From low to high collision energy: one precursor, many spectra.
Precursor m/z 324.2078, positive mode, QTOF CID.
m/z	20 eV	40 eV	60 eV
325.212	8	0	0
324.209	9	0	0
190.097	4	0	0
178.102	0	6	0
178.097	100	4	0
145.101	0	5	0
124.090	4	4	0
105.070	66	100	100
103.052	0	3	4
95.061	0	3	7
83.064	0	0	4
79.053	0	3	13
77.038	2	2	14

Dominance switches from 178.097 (C9H12N3O+) to 105.070 (C8H9+) across the collision energy range.
Q: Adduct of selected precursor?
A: [M+H-NH3]+
Q: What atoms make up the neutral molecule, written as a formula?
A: C20H28N4O
Q: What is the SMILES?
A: c1(CC(CC)NC2CCC(=O)NC2c2cnn(C)c2)ccc(C)cc1
